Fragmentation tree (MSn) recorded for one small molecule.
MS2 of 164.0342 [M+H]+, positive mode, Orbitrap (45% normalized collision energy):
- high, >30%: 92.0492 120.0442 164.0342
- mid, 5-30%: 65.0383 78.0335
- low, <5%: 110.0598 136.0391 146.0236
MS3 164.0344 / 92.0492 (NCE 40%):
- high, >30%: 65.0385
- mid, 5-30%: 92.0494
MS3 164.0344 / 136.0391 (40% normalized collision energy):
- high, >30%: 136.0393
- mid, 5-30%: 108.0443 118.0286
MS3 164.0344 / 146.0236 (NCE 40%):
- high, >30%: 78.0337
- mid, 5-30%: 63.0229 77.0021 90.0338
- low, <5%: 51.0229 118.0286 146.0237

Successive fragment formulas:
C8H6NO3+, minus C2O3 gives C6H6N+
C8H6NO3+, minus CO gives C7H6NO2+
C8H6NO3+, minus H2O gives C8H4NO2+
Formula: C8H5NO3
Smiles: O=C(O)c1cc2cnccc2o1
